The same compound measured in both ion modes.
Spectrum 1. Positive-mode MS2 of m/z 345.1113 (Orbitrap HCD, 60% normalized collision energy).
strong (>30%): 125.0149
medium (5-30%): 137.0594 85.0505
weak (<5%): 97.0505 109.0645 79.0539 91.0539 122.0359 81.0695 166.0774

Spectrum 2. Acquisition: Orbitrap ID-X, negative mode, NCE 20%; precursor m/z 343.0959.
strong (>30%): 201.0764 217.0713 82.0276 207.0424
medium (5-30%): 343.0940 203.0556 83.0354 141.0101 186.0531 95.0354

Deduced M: 344.1040 from 345.1113 as [M+H]+, 344.1032 from 343.0959 as [M-H]-.
formula	C17H17ClN4O2
fragments	from the [M+H]+ precursor, 137.0594 C8H9O2+; 125.0149 C7H6Cl+; 109.0645 C7H9O+; 97.0505 C3H5N4+; 85.0505 C2H5N4+
smiles	COc1cccc(CNc2ncn[nH]2)c1OCc1ccc(Cl)cc1
name	N-{2-[(4-chlorobenzyl)oxy]-3-methoxybenzyl}-4H-1,2,4-triazol-3-amine
